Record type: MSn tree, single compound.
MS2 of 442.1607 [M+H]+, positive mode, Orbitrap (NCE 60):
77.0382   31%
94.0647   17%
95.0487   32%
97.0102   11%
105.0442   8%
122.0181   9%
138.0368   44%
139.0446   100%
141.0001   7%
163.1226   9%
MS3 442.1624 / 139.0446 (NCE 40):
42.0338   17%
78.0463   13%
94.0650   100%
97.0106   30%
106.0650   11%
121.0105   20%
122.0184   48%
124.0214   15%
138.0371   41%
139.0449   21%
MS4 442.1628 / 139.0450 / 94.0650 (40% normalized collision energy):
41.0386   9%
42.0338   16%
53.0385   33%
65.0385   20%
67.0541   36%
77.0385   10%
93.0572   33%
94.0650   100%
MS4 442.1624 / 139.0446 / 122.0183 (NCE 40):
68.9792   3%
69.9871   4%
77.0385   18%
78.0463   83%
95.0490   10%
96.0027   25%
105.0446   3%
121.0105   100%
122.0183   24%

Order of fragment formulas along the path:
C23H28N3O2S2+, minus C16H19N2O2S gives C7H9NS+, minus CHS gives C6H8N+
C23H28N3O2S2+, minus C16H19N2O2S gives C7H9NS+, minus H3N gives C7H6S+
FORMULA: C23H27N3O2S2
SMILES: CC(NS(=O)(=O)c1ccccc1)C(c1cccs1)N1CCN(c2ccccc2)CC1
